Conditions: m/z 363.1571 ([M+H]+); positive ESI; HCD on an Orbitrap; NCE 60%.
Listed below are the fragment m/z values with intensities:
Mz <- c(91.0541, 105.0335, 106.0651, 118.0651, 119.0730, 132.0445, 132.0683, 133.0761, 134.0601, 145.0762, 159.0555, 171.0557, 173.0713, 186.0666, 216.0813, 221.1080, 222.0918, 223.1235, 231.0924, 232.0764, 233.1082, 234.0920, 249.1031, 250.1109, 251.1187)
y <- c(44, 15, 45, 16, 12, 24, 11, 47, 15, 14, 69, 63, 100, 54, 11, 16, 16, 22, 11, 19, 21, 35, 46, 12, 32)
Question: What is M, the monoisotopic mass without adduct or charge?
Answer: 362.1491
Question: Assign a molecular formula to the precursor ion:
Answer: C19H19N6O2+
Question: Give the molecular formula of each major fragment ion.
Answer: 173.0713 C10H9N2O+, 171.0557 C10H7N2O+, 159.0555 C9H7N2O+
Question: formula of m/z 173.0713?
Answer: C10H9N2O+
Question: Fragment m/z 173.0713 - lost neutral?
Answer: C9H10N4O
Question: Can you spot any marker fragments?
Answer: 91.0541 = benzyl/tropylium
Question: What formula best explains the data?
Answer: C19H18N6O2
Question: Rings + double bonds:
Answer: 14
Question: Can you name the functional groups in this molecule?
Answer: amide, urea, benzene ring
Question: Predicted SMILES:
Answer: NC(=O)N1CCc2cc(NC(=O)c3ccccc3Cn3cncn3)ccc21
